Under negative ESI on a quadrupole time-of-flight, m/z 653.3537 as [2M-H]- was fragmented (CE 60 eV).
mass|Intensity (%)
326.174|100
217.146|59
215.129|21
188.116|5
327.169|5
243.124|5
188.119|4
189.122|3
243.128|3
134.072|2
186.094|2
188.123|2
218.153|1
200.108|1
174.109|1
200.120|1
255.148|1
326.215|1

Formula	C16H21N7O
Precursor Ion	C32H41N14O2-
Fragments	326.174 C16H20N7O-, 243.124 C13H15N4O-, 217.146 C12H17N4-, 215.129 C12H15N4-, 188.119 C11H14N3-
Smiles	Cn1nncc1C(=O)N1CC(c2nc(C3CC3)n[nH]2)C(C2CC2)C1
